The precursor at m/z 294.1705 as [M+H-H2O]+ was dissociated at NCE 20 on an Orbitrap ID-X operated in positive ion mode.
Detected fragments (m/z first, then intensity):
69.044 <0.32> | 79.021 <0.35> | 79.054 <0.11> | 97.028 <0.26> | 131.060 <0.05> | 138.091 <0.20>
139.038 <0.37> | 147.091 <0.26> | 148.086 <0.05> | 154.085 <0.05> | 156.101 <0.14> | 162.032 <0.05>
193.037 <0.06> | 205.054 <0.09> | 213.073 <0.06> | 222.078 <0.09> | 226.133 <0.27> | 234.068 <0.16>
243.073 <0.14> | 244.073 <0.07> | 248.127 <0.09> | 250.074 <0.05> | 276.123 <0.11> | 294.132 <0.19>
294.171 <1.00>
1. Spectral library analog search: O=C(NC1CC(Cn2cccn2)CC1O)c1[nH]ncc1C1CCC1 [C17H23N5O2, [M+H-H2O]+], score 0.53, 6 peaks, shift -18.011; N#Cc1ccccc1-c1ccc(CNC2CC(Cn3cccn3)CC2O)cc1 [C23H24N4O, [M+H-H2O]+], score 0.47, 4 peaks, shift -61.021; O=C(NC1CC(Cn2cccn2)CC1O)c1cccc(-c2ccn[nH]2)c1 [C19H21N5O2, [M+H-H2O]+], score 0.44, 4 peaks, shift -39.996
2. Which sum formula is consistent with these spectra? C17H21N5O
3. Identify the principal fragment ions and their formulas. 226.133 C14H16N3+; 148.086 C8H10N3+; 147.091 C9H11N2+; 131.060 C8H7N2+; 79.054 C6H7+; 69.044 C3H5N2+
4. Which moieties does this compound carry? alcohol, secondary amine, pyridine, pyrazole
5. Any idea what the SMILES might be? N(Cc1cc2ccccn2n1)C1CC(Cn2cccn2)CC1O
